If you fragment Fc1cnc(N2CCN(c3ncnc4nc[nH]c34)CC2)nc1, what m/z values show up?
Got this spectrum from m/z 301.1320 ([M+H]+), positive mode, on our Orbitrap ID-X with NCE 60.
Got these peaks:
Dominant [> 30 %]: [135.0661 [C6H7N4+]; 140.0615 [C6H7FN3+]; 162.0770 [C7H8N5+]; 166.0771 [C8H9FN3+]]
Intermediate [5–30 %]: [44.0493 [C2H6N+]; 96.0440; 98.0396; 113.0505; 115.0298; 121.0505 [C5H5N4+]; 124.0301 [C5H3FN3+]; 151.0537; 167.0724 [C7H8FN4+]]
Minor [≤ 5 %]: [94.0396 [C4H4N3+]; 114.0459 [C4H5FN3+]]
